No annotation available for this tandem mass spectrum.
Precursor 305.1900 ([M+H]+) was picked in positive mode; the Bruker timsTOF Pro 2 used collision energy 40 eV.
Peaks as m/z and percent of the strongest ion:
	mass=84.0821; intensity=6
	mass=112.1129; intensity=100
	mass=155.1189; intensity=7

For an [M+H]+ ion, the uncharged species has mass 305.1900 - 1.0073 = 304.1827 Da.
14 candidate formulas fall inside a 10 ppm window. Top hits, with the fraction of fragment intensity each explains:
C12H22F2N6O +1.3 ppm, 100%
C14H28N2O3S +2.2 ppm, 100%
C15H21FN6 +5.1 ppm, 94%
C14H25FN2O4 +9.5 ppm, 100%
Explained-intensity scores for C14H28N2O3S and C12H22F2N6O are indistinguishable; the molecular formula is C14H28N2O3S (+2.2 ppm, RDBE 2).
Assigned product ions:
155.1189 C8H15N2O+, loss of C6H14O2S
112.1129 C7H14N+, loss of C7H15NO3S
84.0821 C5H10N+, loss of C9H19NO3S; tetrahydropyridinium (piperidine type)
Fragments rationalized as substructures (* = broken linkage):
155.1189 *NC(=O)C1CCCCN1CC
112.1129 *C1CCCCN1CC
These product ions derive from CCN1CCCCC1C(=O)NCCS(=O)(=O)C(C)(C)C, molecular formula C14H28N2O3S.
